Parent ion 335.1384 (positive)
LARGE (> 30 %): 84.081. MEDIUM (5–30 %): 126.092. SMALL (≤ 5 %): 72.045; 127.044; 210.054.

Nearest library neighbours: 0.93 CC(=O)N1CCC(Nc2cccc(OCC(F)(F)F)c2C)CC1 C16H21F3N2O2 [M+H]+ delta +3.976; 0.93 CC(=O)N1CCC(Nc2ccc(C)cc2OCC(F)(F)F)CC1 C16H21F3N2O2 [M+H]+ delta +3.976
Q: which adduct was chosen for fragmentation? [M+H]+
Q: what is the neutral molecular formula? C15H18F4N2O2
Ion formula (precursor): C15H19F4N2O2+
What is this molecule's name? 1-(4-{[5-fluoro-2-(2,2,2-trifluoroethoxy)phenyl]amino}piperidin-1-yl)ethan-1-one
Suggested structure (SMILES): CC(=O)N1CCC(Nc2cc(F)ccc2OCC(F)(F)F)CC1
MS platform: Bruker timsTOF Pro 2
Collision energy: 40 eV
CCS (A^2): 170.9
